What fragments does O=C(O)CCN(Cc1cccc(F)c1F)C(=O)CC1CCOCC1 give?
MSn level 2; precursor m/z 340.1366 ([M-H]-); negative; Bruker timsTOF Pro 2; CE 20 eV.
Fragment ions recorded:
120.025	5.4 C7H3FN-
125.041	3.4
149.029	10.4 C8H4FNO-
214.069	100.0 C10H10F2NO2-
220.114	2.1 C13H15FNO-
248.110	33.5 C14H15FNO2-
268.116	70.7 C14H16F2NO2-
340.137	39.6 C17H20F2NO4-
Ion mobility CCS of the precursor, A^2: 179.1
